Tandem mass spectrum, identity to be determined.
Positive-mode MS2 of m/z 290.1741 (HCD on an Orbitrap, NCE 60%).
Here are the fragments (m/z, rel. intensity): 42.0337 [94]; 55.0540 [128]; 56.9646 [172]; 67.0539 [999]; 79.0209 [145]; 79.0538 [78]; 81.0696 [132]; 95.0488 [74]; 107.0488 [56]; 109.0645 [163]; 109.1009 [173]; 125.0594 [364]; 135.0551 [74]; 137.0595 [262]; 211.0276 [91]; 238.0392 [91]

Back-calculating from [M+H-H2O]+, 290.1741 + 17.0033 yields a neutral mass of 307.1774 Da.
Filtering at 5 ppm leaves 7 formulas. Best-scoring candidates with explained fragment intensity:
C11H26N5O3P +0.2 ppm, 81%
C12H26ClN5O2 -0.4 ppm, 68%
C10H22FN7O3 +1.9 ppm, 81%
C17H25NO4 -3.2 ppm, 81%
Rather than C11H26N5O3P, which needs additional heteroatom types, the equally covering C17H25NO4 is selected (-3.2 ppm, RDBE 6).
The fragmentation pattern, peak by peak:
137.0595 C8H9O2+, loss of C9H15NO
125.0594 C7H9O2+, loss of C10H15NO
109.1009 C8H13+, loss of C9H11NO3
109.0645 C7H9O+, loss of C10H15NO2
81.0696 C6H9+, loss of C11H15NO3
79.0538 C6H7+, loss of C11H17NO3
67.0539 C5H7+, loss of C12H17NO3
55.0540 C4H7+, loss of C13H17NO3
42.0337 C2H4N+, loss of C15H20O3
Confirmed: COc1cccc(OCC(=O)NCC(O)C2CCCCC2)c1 (C17H25NO4).
